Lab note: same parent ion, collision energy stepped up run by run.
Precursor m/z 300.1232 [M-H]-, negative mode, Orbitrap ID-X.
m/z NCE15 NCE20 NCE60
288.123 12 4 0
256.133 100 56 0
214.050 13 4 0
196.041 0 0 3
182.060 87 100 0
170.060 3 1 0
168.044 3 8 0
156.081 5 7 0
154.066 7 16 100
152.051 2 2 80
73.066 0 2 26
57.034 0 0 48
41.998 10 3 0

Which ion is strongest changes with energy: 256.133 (C16H18NO2-) at the low end, 154.066 (C11H8N-) at the high end.
formula	C17H19NO4
smiles	CC(C)(C)OC(=O)NC(C(=O)O)c1ccc2ccccc2c1
